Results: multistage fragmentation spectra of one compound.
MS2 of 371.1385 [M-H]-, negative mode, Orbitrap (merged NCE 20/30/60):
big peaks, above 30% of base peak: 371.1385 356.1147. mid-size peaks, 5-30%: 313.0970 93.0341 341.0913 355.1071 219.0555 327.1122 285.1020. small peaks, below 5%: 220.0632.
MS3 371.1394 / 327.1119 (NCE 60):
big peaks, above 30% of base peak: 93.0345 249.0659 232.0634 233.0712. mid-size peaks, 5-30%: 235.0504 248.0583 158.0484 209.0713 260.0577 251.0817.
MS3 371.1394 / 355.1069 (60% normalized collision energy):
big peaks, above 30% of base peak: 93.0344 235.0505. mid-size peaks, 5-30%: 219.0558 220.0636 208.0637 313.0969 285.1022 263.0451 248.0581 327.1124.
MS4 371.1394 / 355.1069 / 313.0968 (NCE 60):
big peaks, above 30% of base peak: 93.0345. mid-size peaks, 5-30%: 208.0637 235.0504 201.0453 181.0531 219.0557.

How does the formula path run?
C23H19N2O3-, minus C2H4O gives C21H15N2O2-
C23H19N2O3-, minus CH4 gives C22H15N2O3-, minus C2H2O gives C20H13N2O2-
{"formula": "C23H20N2O3", "class": "Benzene and substituted derivatives / Diphenylethers", "smiles": "COc1cc2c(Nc3cccc(Oc4ccccc4)c3)ccnc2cc1OC"}
